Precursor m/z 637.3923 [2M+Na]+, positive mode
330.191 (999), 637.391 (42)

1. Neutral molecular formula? C15H25N5O2
2. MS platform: Bruker timsTOF Pro 2
3. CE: stepped 20/40/60 eV
4. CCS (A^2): 248.5
